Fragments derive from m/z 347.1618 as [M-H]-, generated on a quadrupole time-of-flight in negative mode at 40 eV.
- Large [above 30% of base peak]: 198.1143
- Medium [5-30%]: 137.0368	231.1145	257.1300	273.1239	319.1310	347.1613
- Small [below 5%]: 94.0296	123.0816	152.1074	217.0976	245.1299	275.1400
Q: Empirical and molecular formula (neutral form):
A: C18H24N2O5
Q: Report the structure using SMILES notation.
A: CCOc1cccnc1C(=O)N1CCC(C2CCC(C(=O)O)O2)CC1
